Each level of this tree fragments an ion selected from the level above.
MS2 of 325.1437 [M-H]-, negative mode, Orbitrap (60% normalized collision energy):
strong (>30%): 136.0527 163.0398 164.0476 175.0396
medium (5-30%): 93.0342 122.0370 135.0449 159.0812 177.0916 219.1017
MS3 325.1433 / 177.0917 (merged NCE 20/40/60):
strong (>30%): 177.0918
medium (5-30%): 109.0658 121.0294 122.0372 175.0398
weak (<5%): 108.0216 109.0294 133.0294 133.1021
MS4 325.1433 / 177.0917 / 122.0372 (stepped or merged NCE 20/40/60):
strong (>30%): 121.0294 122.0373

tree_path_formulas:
C20H21O4-, minus C9H8O2 gives C11H13O2-, minus C4H7 gives C7H6O2-
Q: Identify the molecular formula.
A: C20H22O4
Q: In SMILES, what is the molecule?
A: CC(C)=CCc1c(O)ccc(C(=O)CCc2ccc(O)cc2)c1O
